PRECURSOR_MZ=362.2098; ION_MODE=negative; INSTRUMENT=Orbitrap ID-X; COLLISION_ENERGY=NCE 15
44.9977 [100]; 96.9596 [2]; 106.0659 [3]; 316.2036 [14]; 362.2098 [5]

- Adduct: [M+HCOO]-
- What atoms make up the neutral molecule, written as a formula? C18H27N3O2
- Ring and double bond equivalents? 7
- Resolved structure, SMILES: Cc1cccc(NC(=O)NC2CCN(CC3CCOC3)CC2)c1
